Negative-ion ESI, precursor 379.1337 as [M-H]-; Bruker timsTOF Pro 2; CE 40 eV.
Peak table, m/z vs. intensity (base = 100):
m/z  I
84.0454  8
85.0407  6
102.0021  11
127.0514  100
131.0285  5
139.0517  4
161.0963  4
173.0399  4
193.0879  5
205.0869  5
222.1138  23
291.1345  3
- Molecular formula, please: C18H24N2O5S
- Identify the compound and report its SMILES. CCOc1ccc(CC(CNC(=O)C2CSCN2C(C)=O)C(=O)O)cc1
- Exam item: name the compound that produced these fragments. 3-[(3-acetyl-1,3-thiazolidin-4-yl)formamido]-2-[(4-ethoxyphenyl)methyl]propanoic acid
